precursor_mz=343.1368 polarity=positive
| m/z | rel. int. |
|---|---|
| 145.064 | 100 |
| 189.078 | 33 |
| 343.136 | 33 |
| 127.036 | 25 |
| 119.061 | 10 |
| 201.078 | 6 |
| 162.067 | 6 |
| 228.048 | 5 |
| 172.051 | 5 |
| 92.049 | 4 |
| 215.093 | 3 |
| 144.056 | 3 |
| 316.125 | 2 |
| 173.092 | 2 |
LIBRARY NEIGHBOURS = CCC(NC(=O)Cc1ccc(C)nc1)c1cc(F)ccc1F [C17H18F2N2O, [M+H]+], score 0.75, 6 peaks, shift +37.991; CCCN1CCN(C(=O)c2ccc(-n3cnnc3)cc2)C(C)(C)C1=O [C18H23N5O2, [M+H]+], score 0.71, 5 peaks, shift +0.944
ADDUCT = [M+H]+
FORMULA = C18H16F2N4O
FRAGMENTS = 201.078 C10H9N4O+; 189.078 C9H9N4O+; 172.051 C9H6N3O+; 145.064 C10H9O+; 127.036 C7H5F2+
GROUPS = amide; benzene ring; aryl fluoride
SMILES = CC(Cc1c(F)cccc1F)NC(=O)c1cccc(-n2cncn2)c1
INSTRUMENT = Bruker timsTOF Pro 2
COLLISION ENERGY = 40 eV
CCS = 189.6
